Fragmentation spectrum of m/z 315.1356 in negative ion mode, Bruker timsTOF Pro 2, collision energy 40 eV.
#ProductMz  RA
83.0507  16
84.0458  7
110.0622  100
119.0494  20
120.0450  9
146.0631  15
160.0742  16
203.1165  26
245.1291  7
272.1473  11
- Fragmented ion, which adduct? [M-H]-
- Parent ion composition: C17H19N2O4-
- Loss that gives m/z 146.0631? C8H11NO3
- Which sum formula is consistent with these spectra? C17H20N2O4
- Rings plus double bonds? 9
- Give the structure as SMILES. C1CC1C(=O)N1CCCN(C(=O)c2cccc(C(=O)O)c2)CC1
